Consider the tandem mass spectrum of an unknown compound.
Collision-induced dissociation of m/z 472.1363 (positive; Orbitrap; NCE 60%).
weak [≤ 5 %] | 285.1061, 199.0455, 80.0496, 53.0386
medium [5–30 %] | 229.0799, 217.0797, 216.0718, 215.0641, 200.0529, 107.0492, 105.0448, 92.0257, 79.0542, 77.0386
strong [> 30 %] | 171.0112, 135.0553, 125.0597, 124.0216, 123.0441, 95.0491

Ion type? [M+H]+. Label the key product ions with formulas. 217.0797 C12H13N2S+, 215.0641 C12H11N2S+, 171.0112 C7H7O3S+, 124.0216 C6H6NS+, 95.0491 C6H7O+. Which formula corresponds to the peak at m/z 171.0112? C7H7O3S+. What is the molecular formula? C23H25N3O4S2. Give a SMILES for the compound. COc1ccc(S(=O)(=O)NCCCC(=O)Nc2ccc(Sc3ccc(N)cc3)cc2)cc1. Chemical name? BI-6C9.
